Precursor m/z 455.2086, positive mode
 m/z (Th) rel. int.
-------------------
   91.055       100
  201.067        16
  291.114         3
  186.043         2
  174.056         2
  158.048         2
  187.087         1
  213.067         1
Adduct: [M+H]+
Candidate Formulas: C27H26N4O3 (+1.8 ppm), C20H36Cl2N2O5 (+2.6 ppm), C17H24F2N10O3 (+2.7 ppm), C19H32F6O3S (+8.1 ppm); 191 CHNOPSFCl formulas within 10 ppm
Formula: C27H26N4O3
Fragments: 291.114 C18H15N2O2+; 201.067 C11H9N2O2+; 91.055 C7H7+
Smiles: CCNC(=O)c1cccc(NC(=O)c2cn(Cc3ccccc3)nc2-c2cccc(OC)c2)c1
Instrument: Bruker timsTOF Pro 2
Collision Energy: 60 eV
Ccs: 212.7
